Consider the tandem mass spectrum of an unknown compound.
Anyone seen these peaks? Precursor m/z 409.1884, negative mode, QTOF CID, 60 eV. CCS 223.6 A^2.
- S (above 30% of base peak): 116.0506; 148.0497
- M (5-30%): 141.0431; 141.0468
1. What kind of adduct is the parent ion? [M-H]-
2. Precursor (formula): C22H25N4O4-
3. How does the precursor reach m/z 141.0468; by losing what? C13H20N2O4
4. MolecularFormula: C22H26N4O4
5. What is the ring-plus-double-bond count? 12
6. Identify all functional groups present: amide; methoxy; benzene ring; indole; piperidine
7. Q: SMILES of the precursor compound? COC1(c2nc(C3CCOCC3)no2)CCN(C(=O)c2cccc3cc[nH]c23)CC1
